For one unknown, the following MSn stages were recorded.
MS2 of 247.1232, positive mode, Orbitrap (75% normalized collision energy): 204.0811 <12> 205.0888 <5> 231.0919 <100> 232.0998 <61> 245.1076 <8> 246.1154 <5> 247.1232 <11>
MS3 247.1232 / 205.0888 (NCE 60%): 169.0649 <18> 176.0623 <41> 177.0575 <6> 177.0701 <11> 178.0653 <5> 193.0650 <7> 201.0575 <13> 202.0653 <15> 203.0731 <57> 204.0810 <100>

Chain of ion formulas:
C17H15N2+, minus C2H4N gives C15H11N+
1. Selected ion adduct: [M+H]+
2. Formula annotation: C17H14N2
3. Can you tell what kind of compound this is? Carbazoles
4. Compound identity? ellipticine
5. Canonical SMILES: Cc1c2ccncc2c(C)c2c1[nH]c1ccccc12
